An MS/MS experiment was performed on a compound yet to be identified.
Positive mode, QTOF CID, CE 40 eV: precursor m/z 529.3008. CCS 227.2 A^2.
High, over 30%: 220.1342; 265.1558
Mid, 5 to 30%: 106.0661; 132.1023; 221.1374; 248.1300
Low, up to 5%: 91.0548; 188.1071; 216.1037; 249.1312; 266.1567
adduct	[2M+H]+
neutral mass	264.1474
precursor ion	C28H41N4O6+
fragments	265.1558 C14H21N2O3+; 248.1300 C14H18NO3+; 220.1342 C13H18NO2+; 132.1023 C6H14NO2+; 106.0661 C7H8N+
formula	C14H20N2O3
rdbe	6
groups	amide, methoxy, primary amine, benzene ring, morpholine
smiles	COCC1CN(C(=O)C(N)c2ccccc2)CCO1
